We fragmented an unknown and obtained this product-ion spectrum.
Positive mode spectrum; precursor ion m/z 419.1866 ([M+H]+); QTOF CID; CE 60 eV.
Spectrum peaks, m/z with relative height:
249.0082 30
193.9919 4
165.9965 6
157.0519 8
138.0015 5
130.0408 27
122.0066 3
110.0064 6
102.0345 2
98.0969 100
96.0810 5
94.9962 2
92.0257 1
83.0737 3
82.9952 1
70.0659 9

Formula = C19H26N6O3S
Smiles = CC(C)CN(C(=O)c1ccc2c(c1)S(=O)(=O)Nc1ncnn1-2)C1CCN(C)CC1
